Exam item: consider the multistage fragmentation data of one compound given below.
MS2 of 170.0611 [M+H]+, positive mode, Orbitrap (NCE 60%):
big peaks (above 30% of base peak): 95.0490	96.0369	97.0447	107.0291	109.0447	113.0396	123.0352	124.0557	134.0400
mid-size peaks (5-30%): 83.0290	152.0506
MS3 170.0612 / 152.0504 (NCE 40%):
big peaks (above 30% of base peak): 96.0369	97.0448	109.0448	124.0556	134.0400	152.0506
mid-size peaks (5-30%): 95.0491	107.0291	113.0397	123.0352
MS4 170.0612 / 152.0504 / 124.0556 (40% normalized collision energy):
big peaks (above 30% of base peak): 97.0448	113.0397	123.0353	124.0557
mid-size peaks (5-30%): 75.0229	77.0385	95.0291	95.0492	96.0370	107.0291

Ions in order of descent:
C8H9FNO2+, minus H2O gives C8H7FNO+, minus CO gives C7H7FN+
{"formula": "C8H8FNO2", "smiles": "CNc1ccc(F)cc1C(=O)O"}
